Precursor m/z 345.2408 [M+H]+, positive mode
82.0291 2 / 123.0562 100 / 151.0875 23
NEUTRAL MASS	344.2325
FORMULA	C18H28N6O
FRAGMENTS	151.0875 C8H11N2O+; 123.0562 C6H7N2O+
RDBE	8
SMILES	CCn1nc(C)c(C(=O)N2CCCC(c3nncn3C(C)C)C2)c1C
INSTRUMENT	Bruker timsTOF Pro 2
COLLISION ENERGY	60 eV
CCS	186.0
